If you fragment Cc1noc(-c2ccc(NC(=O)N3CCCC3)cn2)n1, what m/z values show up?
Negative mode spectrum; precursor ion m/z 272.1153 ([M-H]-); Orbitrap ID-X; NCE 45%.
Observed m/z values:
m/z: 41.998 | I: 27; m/z: 65.998 | I: 6; m/z: 116.025 | I: 18; m/z: 117.009 | I: 11; m/z: 118.017 | I: 5; m/z: 132.056 | I: 5; m/z: 134.036 | I: 25; m/z: 158.035 | I: 19; m/z: 160.015 | I: 100; m/z: 187.026 | I: 7; m/z: 229.109 | I: 11; m/z: 231.088 | I: 6
